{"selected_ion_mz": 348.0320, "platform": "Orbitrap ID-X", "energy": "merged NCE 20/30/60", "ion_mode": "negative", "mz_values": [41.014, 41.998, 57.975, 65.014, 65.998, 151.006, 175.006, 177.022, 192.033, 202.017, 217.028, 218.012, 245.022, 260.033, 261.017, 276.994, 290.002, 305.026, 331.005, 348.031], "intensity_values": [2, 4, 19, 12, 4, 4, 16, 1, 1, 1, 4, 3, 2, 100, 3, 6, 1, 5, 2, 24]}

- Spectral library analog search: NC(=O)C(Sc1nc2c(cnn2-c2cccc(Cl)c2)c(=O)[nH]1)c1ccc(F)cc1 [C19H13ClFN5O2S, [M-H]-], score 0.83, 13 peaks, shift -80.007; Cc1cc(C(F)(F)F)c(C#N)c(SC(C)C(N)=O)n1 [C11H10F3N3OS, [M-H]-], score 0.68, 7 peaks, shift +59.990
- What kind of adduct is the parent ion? [M-H]-
- Which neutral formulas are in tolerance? C14H12ClN5O2S (-2.1 ppm), C12H16NO7PS (+2.2 ppm), C11H15N3O6S2 (-2.7 ppm), C22H8ClN3 (-4.0 ppm); 58 CHNOPSFCl formulas within 5 ppm
- Give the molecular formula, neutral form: C14H12ClN5O2S
- Fragment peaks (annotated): 305.026 C13H10ClN4OS-; 276.994 C11H6ClN4OS-; 217.028 C10H6ClN4-; 57.975 CNS-; 41.998 CNO-
- Neutral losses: CHNO (isocyanic acid) to 305.026
- Characteristic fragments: 41.998 = cyanate
- Which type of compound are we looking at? Organoheterocyclic compounds > Azoles > Pyrazoles
- SMILES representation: CC(Sc1nc2c(cnn2-c2cccc(Cl)c2)c(=O)[nH]1)C(N)=O
- Title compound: HS38
